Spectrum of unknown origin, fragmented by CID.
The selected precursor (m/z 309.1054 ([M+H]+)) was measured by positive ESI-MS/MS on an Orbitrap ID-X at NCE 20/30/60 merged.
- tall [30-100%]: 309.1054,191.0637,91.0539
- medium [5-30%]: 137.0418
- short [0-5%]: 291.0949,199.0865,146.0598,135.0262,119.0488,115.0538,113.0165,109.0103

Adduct [M+H]+ -> M = 309.1054 - 1.0073 = 308.0981 Da
Considering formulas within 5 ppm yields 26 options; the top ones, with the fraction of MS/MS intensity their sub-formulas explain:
C8H14F2N8OS +0.6 ppm, 100%
C18H16N2OS -0.7 ppm, 100%
C15H17FN2O2S -4.4 ppm, 99%
Equal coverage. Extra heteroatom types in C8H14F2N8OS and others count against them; C18H16N2OS stands (-0.7 ppm, RDBE 12).
Major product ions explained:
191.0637 C10H11N2S+, loss of C8H6O
91.0539 C7H7+, loss of C11H10N2OS; benzyl/tropylium
Cleaved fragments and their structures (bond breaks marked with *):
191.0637 *Nc1ncc(Cc2ccccc2)s1
Note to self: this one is O=C(Cc1ccccc1)Nc1ncc(Cc2ccccc2)s1, C18H16N2OS.
